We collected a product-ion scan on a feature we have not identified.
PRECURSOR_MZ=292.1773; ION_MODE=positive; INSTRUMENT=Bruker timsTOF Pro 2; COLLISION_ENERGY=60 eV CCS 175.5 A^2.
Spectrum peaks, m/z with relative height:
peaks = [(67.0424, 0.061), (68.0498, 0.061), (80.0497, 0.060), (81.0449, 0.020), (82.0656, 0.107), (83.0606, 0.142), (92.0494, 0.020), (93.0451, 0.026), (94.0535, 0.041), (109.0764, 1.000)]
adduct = [M+H]+
formula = C14H21N5O2
groups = lactam; urea; pyrazole
smiles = CC(NC(=O)N1CC(=O)N(CC2CC2)C1)c1ccn(C)n1
